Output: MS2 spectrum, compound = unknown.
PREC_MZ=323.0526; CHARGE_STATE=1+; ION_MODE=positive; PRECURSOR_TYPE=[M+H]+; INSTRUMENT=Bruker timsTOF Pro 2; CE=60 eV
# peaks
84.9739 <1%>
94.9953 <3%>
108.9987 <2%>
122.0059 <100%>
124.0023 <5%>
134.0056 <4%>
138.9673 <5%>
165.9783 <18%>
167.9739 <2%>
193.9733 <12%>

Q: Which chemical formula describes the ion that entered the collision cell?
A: C14H15N2O3S2+
Q: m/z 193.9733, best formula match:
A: C8H4NOS2+
Q: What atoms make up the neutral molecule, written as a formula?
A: C14H14N2O3S2
Q: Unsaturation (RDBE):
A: 9
Q: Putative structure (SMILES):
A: O=C(O)C1CCN(C(=O)c2csc(-c3cccs3)n2)CC1
